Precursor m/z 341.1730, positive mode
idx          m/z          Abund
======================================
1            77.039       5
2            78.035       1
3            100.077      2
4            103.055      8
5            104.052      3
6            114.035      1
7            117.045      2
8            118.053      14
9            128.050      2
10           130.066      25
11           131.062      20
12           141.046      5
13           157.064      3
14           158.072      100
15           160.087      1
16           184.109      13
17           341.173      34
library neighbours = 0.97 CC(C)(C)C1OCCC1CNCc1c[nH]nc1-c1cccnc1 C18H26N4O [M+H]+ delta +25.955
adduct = [M+H]+
neutral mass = 340.1648
formula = C17H20N6O2
fragments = 184.109 C8H14N3O2+; 158.072 C9H8N3+; 141.046 C9H5N2+; 131.062 C8H7N2+; 118.053 C7H6N2+
smiles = Cc1noc(C2CN(Cc3c[nH]nc3-c3cccnc3)CC(C)O2)n1
instrument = Bruker timsTOF Pro 2
collision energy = 20/40/60 eV combined
ccs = 174.1
